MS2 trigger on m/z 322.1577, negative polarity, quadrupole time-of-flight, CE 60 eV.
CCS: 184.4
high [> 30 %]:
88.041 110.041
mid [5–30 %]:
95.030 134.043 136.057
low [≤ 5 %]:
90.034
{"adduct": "[M-H]-", "neutral_mass": "323.1645", "candidate_formulas": "C16H22FN3O3 (+1.4 ppm), C13H23F2N3O4 (-2.1 ppm), C12H21N9S (+2.8 ppm), C11H23ClFN7O (+4.1 ppm), C11H25N5O4S (+7.0 ppm); 28 CHNOPSFCl formulas within 10 ppm", "formula": "C16H22FN3O3", "fragments": "136.057 C8H7FN-, 134.043 C8H5FN-, 110.041 C6H5FN-, 95.030 C6H4F-, 90.034 C6H4N-, 88.041 C3H6NO2-", "name": "(2R)-2-{2-[4-(4-fluorophenyl)piperazin-1-yl]propanamido}propanoic acid", "smiles": "c1(F)ccc(N2CCN(C(C)C(=O)NC(C)C(=O)O)CC2)cc1"}
